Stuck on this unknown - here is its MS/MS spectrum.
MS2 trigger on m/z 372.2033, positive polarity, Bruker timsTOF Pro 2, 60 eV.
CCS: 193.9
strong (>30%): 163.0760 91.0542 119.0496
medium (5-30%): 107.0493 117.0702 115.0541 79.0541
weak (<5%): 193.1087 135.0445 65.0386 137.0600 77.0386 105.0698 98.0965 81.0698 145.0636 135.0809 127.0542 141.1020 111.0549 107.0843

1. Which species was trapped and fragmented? [M+H]+
2. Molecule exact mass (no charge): 371.1957
3. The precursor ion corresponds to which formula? C19H26N5O3+
4. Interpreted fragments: 193.1087 C9H13N4O+, 163.0760 C10H11O2+, 119.0496 C8H7O+, 117.0702 C9H9+, 115.0541 C9H7+, 107.0493 C7H7O+, 91.0542 C7H7+, 79.0541 C6H7+
5. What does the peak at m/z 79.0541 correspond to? C6H7+
6. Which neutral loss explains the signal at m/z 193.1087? C10H13NO2
7. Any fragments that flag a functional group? 91.0542 = benzyl/tropylium; 77.0386 = phenyl
8. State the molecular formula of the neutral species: C19H25N5O3
9. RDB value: 10
10. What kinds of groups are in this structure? urea; benzene ring; piperidine
11. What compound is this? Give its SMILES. CC(NC(=O)N1CCCC(Cn2ccnn2)C1)c1ccc2c(c1)OCCO2
